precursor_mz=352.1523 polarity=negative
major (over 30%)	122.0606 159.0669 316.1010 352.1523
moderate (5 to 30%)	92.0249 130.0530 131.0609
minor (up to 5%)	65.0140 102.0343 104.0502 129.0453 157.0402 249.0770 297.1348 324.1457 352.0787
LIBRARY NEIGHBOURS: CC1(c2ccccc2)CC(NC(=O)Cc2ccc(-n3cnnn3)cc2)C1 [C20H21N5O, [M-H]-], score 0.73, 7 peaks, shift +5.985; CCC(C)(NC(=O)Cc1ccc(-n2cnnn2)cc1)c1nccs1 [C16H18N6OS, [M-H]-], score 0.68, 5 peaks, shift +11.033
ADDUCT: [M-H]-
CANDIDATE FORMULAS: C17H19N7O2 (-1.3 ppm), C11H24ClF4N5O (-2.8 ppm), C14H28FN3O2S2 (-3.2 ppm); 28 CHNOPSFCl formulas within 5 ppm
FORMULA: C17H19N7O2
PRECURSOR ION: C17H18N7O2-
FRAGMENTS: 159.0669 C8H7N4-, 131.0609 C8H7N2-, 130.0530 C8H6N2-, 122.0606 C7H8NO-, 104.0502 C7H6N-, 92.0249 C4H2N3-, 65.0140 C3HN2-
RDBE: 12
GROUPS: amide, benzene ring, pyrazole
SMILES: O=C(Cc1ccc(-n2cnnn2)cc1)Nc1cnn(CC2CCCO2)c1
INSTRUMENT: Orbitrap ID-X
COLLISION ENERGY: stepped or merged NCE 15/20/60
